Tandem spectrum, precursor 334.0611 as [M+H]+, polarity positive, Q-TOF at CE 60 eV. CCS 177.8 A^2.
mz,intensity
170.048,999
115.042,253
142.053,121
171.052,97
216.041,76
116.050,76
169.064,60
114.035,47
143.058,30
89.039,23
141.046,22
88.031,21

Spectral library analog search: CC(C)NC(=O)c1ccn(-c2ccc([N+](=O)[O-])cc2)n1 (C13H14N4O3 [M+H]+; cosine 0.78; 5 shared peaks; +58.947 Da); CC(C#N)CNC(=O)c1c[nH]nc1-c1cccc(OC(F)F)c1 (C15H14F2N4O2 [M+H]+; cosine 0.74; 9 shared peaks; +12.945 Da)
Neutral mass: 333.0532
Formula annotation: C13H11N5O4S
How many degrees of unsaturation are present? 11
Which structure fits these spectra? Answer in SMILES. CS(=O)Cc1noc(-c2ccn(-c3cccc([N+](=O)[O-])c3)n2)n1
